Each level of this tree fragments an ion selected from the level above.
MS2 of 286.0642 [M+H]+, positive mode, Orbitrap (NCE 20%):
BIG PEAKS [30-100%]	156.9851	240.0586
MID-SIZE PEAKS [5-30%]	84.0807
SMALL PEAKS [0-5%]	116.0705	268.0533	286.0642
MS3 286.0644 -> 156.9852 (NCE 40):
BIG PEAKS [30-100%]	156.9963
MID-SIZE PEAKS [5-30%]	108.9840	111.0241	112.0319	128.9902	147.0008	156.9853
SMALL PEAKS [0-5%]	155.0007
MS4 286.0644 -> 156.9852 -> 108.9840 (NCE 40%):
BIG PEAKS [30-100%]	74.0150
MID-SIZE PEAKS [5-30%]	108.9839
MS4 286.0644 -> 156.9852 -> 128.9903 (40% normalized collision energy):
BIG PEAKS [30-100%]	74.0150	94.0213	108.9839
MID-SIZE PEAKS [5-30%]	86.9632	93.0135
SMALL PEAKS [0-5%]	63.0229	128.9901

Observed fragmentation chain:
C13H14ClFNO3+ -(C6H11NO2)-> C7H3ClFO+ -(CHFO)-> C6H2Cl+
C13H14ClFNO3+ -(C6H11NO2)-> C7H3ClFO+ -(CO)-> C6H3ClF+
Formula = C13H13ClFNO3
Smiles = O=C(NC1(C(=O)O)CCCC1)c1cccc(F)c1Cl
